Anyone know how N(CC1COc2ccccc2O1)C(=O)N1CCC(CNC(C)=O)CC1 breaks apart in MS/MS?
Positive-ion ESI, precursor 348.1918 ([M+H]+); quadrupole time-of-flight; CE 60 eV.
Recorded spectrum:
(98.0970,100);
(141.1035,17);
(81.0701,16);
(96.0807,11);
(79.0546,10);
(121.0278,6);
(82.0643,5);
(95.0497,4);
(106.0657,4);
(77.0393,3);
(69.0696,3)
Ion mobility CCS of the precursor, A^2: 176.2
